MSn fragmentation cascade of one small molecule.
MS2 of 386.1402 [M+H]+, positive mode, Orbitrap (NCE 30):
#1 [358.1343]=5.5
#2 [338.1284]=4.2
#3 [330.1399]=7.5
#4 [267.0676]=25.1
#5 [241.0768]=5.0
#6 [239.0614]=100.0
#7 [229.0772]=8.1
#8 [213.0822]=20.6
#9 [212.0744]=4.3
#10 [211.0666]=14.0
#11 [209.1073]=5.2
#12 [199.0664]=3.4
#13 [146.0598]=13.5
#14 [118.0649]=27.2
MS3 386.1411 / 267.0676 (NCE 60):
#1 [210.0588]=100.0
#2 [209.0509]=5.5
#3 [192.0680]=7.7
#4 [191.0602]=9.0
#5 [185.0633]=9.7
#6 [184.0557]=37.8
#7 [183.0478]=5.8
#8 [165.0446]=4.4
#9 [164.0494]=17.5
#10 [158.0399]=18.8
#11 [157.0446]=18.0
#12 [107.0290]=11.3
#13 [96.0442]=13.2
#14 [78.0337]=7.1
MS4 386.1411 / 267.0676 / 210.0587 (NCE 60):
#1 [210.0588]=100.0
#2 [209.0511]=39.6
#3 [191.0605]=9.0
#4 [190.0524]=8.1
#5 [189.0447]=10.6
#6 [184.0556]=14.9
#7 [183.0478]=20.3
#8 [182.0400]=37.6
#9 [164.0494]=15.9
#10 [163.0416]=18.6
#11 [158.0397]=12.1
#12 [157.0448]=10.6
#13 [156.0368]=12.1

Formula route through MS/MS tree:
C22H17FN5O+, minus C8H9N gives C14H8FN4O+
- what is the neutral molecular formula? C22H16FN5O
- What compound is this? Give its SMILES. O=C(c1nnn(-c2ccccc2F)c1-c1ccccn1)N1CCc2ccccc21
